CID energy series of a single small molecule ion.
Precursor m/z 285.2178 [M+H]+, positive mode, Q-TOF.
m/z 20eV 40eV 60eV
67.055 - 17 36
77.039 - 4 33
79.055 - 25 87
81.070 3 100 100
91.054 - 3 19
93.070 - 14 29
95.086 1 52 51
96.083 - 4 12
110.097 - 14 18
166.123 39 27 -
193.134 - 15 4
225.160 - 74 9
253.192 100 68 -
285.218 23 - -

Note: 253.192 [C14H25N2O2+] is the top peak at low CE, replaced by 81.070 [C6H9+] once the energy is high.
1. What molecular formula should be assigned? C15H28N2O3
2. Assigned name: 4-cyclobutyl-N-(1,3-dimethoxypropan-2-yl)piperidine-1-carboxamide
3. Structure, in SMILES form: COCC(COC)NC(=O)N1CCC(C2CCC2)CC1
